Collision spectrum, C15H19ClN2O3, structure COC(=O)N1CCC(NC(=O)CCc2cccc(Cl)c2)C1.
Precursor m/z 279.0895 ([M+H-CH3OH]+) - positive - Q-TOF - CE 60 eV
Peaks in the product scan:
	[77.0387, 564]
	[78.0472, 44]
	[89.0388, 308]
	[90.0467, 83]
	[98.9998, 145]
	[102.0482, 53]
	[103.0545, 879]
	[125.0158, 999]
	[139.0315, 96]
